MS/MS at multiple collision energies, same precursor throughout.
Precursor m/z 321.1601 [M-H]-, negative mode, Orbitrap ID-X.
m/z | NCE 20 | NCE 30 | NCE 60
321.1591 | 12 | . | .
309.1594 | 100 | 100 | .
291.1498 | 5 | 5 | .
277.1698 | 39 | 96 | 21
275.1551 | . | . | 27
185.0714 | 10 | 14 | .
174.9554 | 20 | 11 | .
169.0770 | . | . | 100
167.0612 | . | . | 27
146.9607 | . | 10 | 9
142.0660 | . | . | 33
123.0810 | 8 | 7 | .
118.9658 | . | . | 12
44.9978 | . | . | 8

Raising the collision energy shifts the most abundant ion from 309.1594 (C19H21N2O2-) to 169.0770 (C11H9N2-).
- From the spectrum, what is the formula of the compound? C20H22N2O2
- Identified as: Apovincaminic acid
- Structure, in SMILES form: C1CN2CCc3c4n(c5ccccc35)C(C(=O)O)=CC(CC)(C1)C42
